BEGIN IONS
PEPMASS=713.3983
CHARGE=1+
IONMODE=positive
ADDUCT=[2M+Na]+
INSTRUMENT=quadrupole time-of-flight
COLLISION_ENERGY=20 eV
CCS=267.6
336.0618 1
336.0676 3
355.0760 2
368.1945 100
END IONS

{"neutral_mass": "345.2052", "formula": "C19H27N3O3", "fragments": "368.1945 C19H27N3NaO3+"}
